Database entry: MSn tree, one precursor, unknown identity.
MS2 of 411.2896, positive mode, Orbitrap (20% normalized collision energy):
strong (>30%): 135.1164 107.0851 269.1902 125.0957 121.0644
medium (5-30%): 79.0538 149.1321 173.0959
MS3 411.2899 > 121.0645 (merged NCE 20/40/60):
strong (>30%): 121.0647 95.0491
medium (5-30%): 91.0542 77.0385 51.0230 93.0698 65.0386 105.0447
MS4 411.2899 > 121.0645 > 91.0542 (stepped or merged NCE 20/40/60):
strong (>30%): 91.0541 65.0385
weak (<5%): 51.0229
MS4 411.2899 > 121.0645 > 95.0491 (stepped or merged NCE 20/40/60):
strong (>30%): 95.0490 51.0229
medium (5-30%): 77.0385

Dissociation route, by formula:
C27H39O3+ -(C19H30O2)-> C8H9O+ -(CH2O)-> C7H7+
C27H39O3+ -(C19H30O2)-> C8H9O+ -(C2H2)-> C6H7O+
Q: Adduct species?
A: [M+H]+
Q: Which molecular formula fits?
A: C27H38O3
Q: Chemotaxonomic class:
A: Steroid esters
Q: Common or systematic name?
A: Boldenone Cypionate
Q: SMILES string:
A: C1CCCC1CCC(=O)OC1CCC2C3CCC4=CC(=O)C=CC4(C)C3CCC12C
